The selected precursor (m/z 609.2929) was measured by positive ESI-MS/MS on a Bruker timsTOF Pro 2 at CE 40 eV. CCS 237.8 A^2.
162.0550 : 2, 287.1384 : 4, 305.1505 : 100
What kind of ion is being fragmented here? [2M+H]+. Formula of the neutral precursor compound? C16H20N2O4. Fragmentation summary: 305.1505 C16H21N2O4+; 287.1384 C16H19N2O3+. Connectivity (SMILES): O=C(O)CC1CCN(C(=O)c2cc(C3CC3)[nH]c(=O)c2)CC1.
